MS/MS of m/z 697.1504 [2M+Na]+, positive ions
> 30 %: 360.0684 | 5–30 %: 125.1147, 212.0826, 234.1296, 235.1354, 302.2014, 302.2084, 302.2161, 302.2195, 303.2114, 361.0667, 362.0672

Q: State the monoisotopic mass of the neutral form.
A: 337.0793
Q: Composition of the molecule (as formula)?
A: C16H14ClF2N3O
Q: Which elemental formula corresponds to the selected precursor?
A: C32H28Cl2F4N6NaO2+
Q: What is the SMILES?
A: CC12CC(CN1c1cnn(-c3ccc(F)cc3F)c(=O)c1Cl)C2
Q: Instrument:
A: Bruker timsTOF Pro 2
Q: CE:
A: 60 eV
Q: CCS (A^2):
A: 264.9
